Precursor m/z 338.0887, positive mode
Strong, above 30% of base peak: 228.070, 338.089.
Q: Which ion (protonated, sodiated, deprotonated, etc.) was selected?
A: [M+H]+
Q: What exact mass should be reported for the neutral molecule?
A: 337.0806
Q: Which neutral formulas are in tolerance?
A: C9H17F2NO10 (-1.9 ppm), C16H19NO3S2 (+2.3 ppm), C10H12N9O3P (+4.0 ppm), C11H9F2N9O2 (-9.8 ppm); 81 CHNOPSFCl formulas within 10 ppm
Q: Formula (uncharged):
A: C16H19NO3S2
Q: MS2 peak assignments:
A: 228.070 C10H14NO3S+
Q: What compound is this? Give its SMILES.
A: CS(=O)(=O)c1cccc(OCCN2CCc3sccc3C2)c1
Q: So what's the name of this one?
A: 5-[2-(3-methanesulfonylphenoxy)ethyl]-4H,5H,6H,7H-thieno[3,2-c]pyridine
Q: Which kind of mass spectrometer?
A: Bruker timsTOF Pro 2
Q: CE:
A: 20 eV
Q: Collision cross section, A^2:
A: 174.5
